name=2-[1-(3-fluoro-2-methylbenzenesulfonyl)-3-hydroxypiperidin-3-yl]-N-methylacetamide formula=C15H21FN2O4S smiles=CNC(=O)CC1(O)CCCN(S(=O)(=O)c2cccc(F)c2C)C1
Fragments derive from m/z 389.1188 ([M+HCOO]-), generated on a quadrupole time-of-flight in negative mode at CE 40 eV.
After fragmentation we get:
```
109.0452 : 37
173.0074 : 100
206.0984 : 7
```
CCS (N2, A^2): 180.6
